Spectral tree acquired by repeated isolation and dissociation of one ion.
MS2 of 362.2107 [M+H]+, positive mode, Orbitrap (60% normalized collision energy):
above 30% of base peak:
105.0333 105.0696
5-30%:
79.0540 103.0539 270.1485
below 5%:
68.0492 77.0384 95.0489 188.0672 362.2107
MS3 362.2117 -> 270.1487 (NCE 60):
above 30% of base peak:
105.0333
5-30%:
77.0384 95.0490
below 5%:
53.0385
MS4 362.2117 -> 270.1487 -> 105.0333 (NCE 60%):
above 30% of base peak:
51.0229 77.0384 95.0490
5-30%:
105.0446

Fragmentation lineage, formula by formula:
C24H28NO2+ -(C7H8)-> C17H20NO2+ -(C10H15NO)-> C7H5O+
From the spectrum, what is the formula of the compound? C24H27NO2. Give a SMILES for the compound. O=C(OC1C2CCC1C1CN(CCc3ccccc3)CC12)c1ccccc1.
